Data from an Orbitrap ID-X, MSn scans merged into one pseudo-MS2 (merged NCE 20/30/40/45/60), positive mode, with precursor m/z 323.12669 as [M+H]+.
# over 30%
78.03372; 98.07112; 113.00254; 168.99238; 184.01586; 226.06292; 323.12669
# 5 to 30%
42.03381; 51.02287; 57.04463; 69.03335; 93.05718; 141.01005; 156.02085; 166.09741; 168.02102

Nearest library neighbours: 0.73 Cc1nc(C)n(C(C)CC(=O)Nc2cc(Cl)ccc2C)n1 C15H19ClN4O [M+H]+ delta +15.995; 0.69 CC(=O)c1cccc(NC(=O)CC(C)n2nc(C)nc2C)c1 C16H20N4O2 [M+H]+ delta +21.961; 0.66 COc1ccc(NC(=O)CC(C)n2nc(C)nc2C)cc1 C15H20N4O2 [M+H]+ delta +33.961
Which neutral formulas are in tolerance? C15H19ClN4O2 (-0.7 ppm), C10H19ClF4N4O (+3.3 ppm), C10H22ClF3N4S (-3.6 ppm); 31 CHNOPSFCl formulas within 5 ppm
Molecular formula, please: C15H19ClN4O2
Assign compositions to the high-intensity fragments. 226.06292 C11H13ClNO2+, 184.01586 C8H7ClNO2+, 168.99238 C7H4ClNO2+, 98.07112 C4H8N3+, 42.03381 C2H4N+
What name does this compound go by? N-(5-chloro-2-methoxyphenyl)-3-(3,5-dimethyl-1H-1,2,4-triazol-1-yl)-2-methylpropanamide
What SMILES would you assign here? COc1ccc(Cl)cc1NC(=O)C(C)Cn1nc(C)nc1C
